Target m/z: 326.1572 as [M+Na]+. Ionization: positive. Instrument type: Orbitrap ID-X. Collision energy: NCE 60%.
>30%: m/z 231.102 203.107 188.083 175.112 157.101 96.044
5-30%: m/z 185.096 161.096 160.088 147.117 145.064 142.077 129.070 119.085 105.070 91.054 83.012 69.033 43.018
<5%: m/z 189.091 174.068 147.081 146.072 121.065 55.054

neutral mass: 303.1682
precursor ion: C14H25NNaO6+
fragments: 96.044 C5H6NO+; 83.012 C4H3O2+; 69.033 C4H5O+; 55.054 C4H7+; 43.018 C2H3O+
formula: C14H25NO6
groups: ester, methoxy, carbamate
smiles: COC(=O)CCC(NC(=O)OC(C)C)C(=O)OC(C)(C)C
